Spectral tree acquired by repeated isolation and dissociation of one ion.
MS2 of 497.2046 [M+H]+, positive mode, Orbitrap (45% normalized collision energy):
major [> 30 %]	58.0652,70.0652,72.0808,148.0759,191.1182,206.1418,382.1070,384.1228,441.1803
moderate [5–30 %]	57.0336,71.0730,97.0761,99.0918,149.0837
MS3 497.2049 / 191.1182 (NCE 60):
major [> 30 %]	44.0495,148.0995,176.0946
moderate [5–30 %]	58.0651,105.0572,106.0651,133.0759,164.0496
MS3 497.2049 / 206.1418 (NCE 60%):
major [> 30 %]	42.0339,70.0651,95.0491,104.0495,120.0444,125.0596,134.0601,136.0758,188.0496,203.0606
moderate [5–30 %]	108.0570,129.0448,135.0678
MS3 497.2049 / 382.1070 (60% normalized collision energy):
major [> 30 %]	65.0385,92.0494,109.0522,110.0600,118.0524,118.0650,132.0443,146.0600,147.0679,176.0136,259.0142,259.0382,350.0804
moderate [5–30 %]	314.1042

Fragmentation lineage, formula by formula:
C25H30ClN6O3+, minus C14H15ClN4O2 gives C11H15N2O+
C25H30ClN6O3+, minus C6H13NO gives C19H17ClN5O2+
1. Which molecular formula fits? C25H29ClN6O3
2. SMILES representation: CCC(=O)Nc1cccc(Oc2nc(Nc3ccc(N4CCN(C)CC4)cc3OC)ncc2Cl)c1
